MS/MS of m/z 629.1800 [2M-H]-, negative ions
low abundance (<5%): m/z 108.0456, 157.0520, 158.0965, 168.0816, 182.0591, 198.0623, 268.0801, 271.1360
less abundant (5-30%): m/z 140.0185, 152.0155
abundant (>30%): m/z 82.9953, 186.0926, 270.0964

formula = C17H17NO3S
precursor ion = C34H33N2O6S2-
fragments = 270.0964 C16H16NOS-; 186.0926 C12H12NO-; 168.0816 C12H10N-; 158.0965 C11H12N-; 140.0185 C6H6NOS-; 82.9953 C4H3S-
smiles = O=C(c1cccs1)N1CCC(C(=O)O)(c2ccccc2)CC1
instrument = Bruker timsTOF Pro 2
collision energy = 60 eV
ccs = 256.6
